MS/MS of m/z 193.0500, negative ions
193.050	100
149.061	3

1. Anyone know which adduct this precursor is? [M-H]-
2. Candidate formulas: C8H12F2OS (-2.1 ppm), C10H10O4 (-3.3 ppm), C11H11FS (+3.7 ppm); 4 CHNOPSFCl formulas within 5 ppm
3. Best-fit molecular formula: C10H10O4
4. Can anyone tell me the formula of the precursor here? C10H9O4-
5. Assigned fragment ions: 149.061 C9H9O2-
6. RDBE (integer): 6
7. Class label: Benzenoids > Benzene and substituted derivatives > Benzoic acids and derivatives
8. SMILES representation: CC1Cc2cc(O)cc(O)c2C(=O)O1
9. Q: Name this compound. 6-Hydroxymellein
10. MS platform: Orbitrap ID-X
11. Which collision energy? 20% (normalized)
